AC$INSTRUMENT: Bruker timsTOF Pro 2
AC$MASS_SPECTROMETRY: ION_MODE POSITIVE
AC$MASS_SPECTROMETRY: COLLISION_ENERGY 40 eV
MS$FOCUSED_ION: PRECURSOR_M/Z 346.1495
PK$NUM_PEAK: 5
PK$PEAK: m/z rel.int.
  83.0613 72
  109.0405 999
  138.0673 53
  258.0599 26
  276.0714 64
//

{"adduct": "[M+H]+", "fragments": "276.0714 C9H9F3N5O2+, 83.0613 C4H7N2+", "formula": "C14H18F3N5O2", "rdbe": "7", "smiles": "CCC(CC)n1ncc(C(=O)NCc2noc(C(F)(F)F)n2)c1C"}
